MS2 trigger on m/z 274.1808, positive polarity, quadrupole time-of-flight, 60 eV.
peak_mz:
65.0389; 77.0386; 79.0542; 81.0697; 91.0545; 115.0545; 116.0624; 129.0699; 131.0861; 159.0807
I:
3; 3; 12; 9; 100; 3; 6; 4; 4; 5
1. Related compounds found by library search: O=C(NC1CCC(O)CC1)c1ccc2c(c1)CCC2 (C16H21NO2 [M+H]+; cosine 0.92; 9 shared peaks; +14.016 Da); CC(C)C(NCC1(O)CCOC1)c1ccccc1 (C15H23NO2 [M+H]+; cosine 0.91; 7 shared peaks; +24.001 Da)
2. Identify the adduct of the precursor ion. [M+H]+
3. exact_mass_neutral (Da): 273.1729
4. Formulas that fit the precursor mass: C10H23N7S (-0.2 ppm), C17H23NO2 (+2.4 ppm), C10H20FN7O (+8.0 ppm); 8 CHNOPSFCl formulas within 10 ppm
5. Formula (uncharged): C17H23NO2
6. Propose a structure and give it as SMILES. O=C(NC1CCC(O)CC1)c1ccc2c(c1)CCCC2
7. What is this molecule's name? N-(4-hydroxycyclohexyl)-5,6,7,8-tetrahydronaphthalene-2-carboxamide
